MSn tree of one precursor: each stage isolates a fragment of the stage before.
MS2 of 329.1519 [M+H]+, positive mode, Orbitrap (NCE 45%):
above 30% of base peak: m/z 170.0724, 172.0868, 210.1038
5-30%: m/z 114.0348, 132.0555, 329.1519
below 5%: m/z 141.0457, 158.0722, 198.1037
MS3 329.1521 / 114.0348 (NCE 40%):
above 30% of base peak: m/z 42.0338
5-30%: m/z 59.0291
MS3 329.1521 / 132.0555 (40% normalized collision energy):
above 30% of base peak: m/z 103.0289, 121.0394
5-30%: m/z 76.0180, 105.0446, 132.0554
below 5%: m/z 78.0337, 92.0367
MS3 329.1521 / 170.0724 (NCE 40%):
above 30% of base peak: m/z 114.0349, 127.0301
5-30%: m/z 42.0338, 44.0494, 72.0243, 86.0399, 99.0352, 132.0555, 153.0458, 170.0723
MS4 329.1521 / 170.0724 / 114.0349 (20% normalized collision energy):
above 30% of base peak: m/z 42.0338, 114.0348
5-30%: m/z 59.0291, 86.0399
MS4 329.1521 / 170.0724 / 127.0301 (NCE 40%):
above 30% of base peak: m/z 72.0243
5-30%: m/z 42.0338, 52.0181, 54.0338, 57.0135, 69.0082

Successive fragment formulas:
C16H18FN6O+, minus C9H12FN3O gives C7H6N3+
C16H18FN6O+, minus C9H9N3 gives C7H9FN3O+, minus C2H4N2 gives C5H5FNO+
C16H18FN6O+, minus C9H9N3 gives C7H9FN3O+, minus C2H5N gives C5H4FN2O+
Formula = C16H17FN6O
Smiles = Cc1nc(N(C)CC2CN(c3ccc(C#N)cn3)C2)[nH]c(=O)c1F
